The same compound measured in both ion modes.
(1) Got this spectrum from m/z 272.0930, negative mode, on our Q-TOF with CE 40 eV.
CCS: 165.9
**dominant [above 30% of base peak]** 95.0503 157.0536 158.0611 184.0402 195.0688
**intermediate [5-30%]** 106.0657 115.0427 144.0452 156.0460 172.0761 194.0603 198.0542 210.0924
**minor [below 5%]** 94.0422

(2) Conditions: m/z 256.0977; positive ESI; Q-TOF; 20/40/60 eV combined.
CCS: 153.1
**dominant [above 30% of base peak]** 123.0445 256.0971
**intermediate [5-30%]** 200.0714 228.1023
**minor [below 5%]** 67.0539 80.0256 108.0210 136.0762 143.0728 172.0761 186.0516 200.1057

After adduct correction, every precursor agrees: 273.1003 from 272.0930 as [M-H]-, 273.1010 from 256.0977 as [M+H-H2O]+.
formula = C15H15NO4
fragments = from the [M+H-H2O]+ precursor, 228.1023 C14H14NO2+, 200.0714 C12H10NO2+, 136.0762 C8H10NO+, 123.0445 C7H7O2+, 108.0210 C6H4O2+
smiles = c1(C(=O)N(C)c2ccccc2C(=O)O)ccc(CC)o1
